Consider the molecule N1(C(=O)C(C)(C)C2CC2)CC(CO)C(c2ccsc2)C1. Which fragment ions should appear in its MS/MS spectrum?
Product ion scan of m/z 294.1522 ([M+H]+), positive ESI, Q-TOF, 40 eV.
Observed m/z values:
115.055 100
97.011 87
149.042 76
123.027 69
134.019 62
137.043 60
147.027 26
135.027 25
83.086 16
105.070 13
103.055 12
91.055 7
111.027 6
79.055 5
164.054 5
83.050 5
